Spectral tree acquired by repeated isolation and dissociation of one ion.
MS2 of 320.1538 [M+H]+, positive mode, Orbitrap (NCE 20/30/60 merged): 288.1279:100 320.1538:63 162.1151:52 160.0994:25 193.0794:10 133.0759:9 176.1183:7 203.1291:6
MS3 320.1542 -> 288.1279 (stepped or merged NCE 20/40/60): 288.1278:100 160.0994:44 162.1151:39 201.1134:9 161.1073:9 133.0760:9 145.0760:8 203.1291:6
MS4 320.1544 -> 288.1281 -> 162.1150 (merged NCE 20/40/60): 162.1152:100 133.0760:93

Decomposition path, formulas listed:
C15H22N5OS+ -(CH4O)-> C14H18N5S+ -(C4H4N3S)-> C10H14N2+
FORMULA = C15H21N5OS
SMILES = COC(C)c1nsc(NCc2ccnc(N3CCCC3)c2)n1
